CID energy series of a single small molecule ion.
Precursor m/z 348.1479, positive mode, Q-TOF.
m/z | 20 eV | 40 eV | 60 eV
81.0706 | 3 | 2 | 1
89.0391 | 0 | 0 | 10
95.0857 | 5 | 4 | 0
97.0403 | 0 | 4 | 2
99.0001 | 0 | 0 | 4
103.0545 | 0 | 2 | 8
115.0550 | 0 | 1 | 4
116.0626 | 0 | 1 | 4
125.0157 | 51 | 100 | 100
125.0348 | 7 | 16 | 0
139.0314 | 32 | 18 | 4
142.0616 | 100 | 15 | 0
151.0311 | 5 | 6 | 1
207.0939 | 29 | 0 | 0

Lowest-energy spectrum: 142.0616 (C5H8N3O2+) on top. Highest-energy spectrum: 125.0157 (C7H6Cl+) on top.
1. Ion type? [M+H]+
2. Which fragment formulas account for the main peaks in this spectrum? 207.0939 C13H16Cl+; 142.0616 C5H8N3O2+; 139.0314 C8H8Cl+; 125.0348 C5H5N2O2+; 125.0157 C7H6Cl+; 89.0391 C7H5+
3. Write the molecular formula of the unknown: C18H22ClN3O2
4. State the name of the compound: N-[(3-chlorophenyl)(cyclohexyl)methyl]-2-(5-methyl-1,3,4-oxadiazol-2-yl)acetamide
5. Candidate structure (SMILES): Cc1nnc(CC(=O)NC(c2cccc(Cl)c2)C2CCCCC2)o1
